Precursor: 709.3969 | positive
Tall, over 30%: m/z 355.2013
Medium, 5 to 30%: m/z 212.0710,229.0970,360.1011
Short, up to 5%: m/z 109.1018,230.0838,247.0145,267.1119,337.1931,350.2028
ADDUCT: [2M+H]+
FORMULA: C21H26N2O3
RDBE: 10
GROUPS: amide, benzene ring, pyridine
SMILES: CC(C)C1CC(NC(=O)c2cccc(OCc3cccnc3)c2)CCO1
INSTRUMENT: Bruker timsTOF Pro 2
COLLISION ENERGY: stepped 20/40/60 eV
CCS: 268.1
